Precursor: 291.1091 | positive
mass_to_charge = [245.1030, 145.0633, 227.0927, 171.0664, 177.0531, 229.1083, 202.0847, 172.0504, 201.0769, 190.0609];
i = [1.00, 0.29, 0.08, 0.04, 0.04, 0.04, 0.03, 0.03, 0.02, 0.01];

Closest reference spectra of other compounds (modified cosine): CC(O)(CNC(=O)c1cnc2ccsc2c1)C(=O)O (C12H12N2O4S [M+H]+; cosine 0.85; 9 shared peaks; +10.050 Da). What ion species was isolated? [M+H]+. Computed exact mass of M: 290.1015. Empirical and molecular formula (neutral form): C13H14N4O4. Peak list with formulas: 245.1030 C12H13N4O2+; 229.1083 C12H13N4O+; 227.0927 C12H11N4O+; 171.0664 C9H7N4+; 145.0633 C8H7N3+. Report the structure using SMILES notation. CC(O)(CNC(=O)c1ccc(-n2ccnc2)nc1)C(=O)O. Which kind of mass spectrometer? Orbitrap ID-X. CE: NCE 45%.
